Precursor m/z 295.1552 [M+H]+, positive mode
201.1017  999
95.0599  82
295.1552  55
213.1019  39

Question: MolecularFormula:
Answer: C17H18N4O
Question: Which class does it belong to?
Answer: N-alkylindoles
Question: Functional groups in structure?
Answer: lactam; benzene ring; indole; imidazole
Question: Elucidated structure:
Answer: Cc1[nH]cnc1CN1CCc2c(c3ccccc3n2C)C1=O
Question: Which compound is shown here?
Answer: alosetron
Question: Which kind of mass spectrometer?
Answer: Orbitrap ID-X
Question: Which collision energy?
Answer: 20% (normalized)
